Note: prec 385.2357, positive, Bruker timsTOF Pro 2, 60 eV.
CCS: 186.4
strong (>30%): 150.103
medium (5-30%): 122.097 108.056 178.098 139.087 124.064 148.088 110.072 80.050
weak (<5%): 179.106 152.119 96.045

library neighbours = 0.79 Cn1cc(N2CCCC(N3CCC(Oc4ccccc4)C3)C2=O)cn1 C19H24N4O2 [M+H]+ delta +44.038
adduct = [M+H]+
candidate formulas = C22H31F3O2 (+2.1 ppm), C20H28N6O2 (+2.7 ppm), C20H36N2OS2 (+4.0 ppm), C19H32N2O6 (+6.2 ppm), C17H38ClN2O3P (-6.3 ppm); 52 CHNOPSFCl formulas within 10 ppm
formula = C20H28N6O2
fragments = 150.103 C8H12N3+, 122.097 C8H12N+, 108.056 C5H6N3+
smiles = CN(C)c1ncccc1OC1CCN(C2CCCN(c3cnn(C)c3)C2=O)C1
